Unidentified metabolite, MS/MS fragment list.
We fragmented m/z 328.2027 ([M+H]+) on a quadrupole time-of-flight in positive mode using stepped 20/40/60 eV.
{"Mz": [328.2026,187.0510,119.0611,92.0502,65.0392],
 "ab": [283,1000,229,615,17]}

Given [M+H]+, one obtains M = 328.2027 - 1.0073 = 327.1954 Da.
Within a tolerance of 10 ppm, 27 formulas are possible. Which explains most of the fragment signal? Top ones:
C12H25N9S +0.2 ppm, 100%
C19H25N3O2 +2.3 ppm, 100%
C14H26ClN7 +4.9 ppm, 100%
NOTE: C19H25N3O2 and C12H25N9S tie on coverage -> reporting C19H25N3O2 (+2.3 ppm, RDBE 9)
MS2 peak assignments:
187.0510 C10H7N2O2+, loss of C9H19N
119.0611 C7H7N2+, loss of C12H19NO2
92.0502 C6H6N+, loss of C13H20N2O2
Result: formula C19H25N3O2, SMILES Cc1ccn2c(=O)c(C(=O)N3CCCC3CC(C)(C)C)cnc2c1
